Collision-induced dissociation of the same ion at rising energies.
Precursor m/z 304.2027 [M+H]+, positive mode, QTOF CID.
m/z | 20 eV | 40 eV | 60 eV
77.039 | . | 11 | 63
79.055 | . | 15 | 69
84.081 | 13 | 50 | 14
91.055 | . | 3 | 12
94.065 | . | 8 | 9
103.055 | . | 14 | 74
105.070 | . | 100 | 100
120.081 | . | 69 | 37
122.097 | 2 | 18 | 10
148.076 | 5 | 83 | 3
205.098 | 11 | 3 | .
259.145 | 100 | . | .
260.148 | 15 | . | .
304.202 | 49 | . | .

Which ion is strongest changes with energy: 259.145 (C15H19N2O2+) at the low end, 105.070 (C8H9+) at the high end.
Q: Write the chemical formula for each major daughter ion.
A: 259.145 C15H19N2O2+, 205.098 C11H13N2O2+, 148.076 C9H10NO+, 122.097 C8H12N+, 120.081 C8H10N+, 105.070 C8H9+, 103.055 C8H7+, 91.055 C7H7+
Q: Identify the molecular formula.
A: C17H25N3O2
Q: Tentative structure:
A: CCc1cccc(NC(=O)C(=O)NCC(C2CC2)N(C)C)c1
Q: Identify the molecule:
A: N-[2-cyclopropyl-2-(dimethylamino)ethyl]-N'-(3-ethylphenyl)ethanediamide
